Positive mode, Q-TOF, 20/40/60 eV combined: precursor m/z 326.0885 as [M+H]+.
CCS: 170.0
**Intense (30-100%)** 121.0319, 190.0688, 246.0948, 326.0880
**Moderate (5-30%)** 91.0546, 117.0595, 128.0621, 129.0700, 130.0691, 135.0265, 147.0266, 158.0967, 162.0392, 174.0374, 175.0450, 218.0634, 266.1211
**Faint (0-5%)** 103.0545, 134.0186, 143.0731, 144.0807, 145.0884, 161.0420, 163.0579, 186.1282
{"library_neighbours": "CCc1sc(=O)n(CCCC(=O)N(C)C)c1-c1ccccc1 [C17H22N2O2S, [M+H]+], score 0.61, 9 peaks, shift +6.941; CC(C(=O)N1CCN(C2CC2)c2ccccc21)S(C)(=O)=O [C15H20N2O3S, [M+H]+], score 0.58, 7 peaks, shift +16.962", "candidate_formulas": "C11H16FNO9 (+1.0 ppm), C15H19NO3S2 (+1.8 ppm), C10H20ClF3NO3P (-2.8 ppm), C14H16ClN3O4 (-5.3 ppm); 64 CHNOPSFCl formulas within 10 ppm", "formula": "C15H19NO3S2", "fragments": "246.0948 C14H16NOS+; 218.0634 C12H12NOS+; 190.0688 C11H12NS+; 175.0450 C10H9NS+; 174.0374 C10H8NS+; 130.0691 C6H12NS+; 121.0319 C4H9O2S+", "smiles": "c1(-c2ccccc2)c(CC)sc(=O)n1CCCS(C)(=O)=O"}
